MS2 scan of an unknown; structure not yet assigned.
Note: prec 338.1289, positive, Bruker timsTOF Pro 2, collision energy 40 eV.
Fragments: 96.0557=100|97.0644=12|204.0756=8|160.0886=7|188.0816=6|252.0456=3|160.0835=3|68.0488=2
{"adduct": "[M+H]+", "neutral_mass": "337.1209", "precursor_ion": "C14H20N5O3S+", "formula": "C14H19N5O3S", "rdbe": "8", "groups": "primary amine; sulfonamide; benzene ring; pyrrolidine", "smiles": "C1CC(N)CN1S(=O)(=O)c1ccc(OCc2ncnn2C)cc1"}
